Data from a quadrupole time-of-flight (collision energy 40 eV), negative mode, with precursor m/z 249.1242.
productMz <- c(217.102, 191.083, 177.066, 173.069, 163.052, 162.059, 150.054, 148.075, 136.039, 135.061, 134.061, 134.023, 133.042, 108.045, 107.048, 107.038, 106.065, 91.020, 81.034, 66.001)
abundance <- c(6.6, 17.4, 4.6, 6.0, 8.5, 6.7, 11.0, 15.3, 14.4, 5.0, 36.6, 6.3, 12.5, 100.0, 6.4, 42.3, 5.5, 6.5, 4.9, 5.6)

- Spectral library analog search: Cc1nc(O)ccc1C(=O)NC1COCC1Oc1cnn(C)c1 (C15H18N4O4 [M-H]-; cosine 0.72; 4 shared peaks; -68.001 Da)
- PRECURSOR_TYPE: [M-H]-
- Anyone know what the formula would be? C13H18N2O3
- Name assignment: N-cyclopropyl-N-(2-methoxyethyl)-6-methyl-2-oxo-1,2-dihydropyridine-3-carboxamide
- Structure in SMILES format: COCCN(C(=O)c1ccc(C)[nH]c1=O)C1CC1
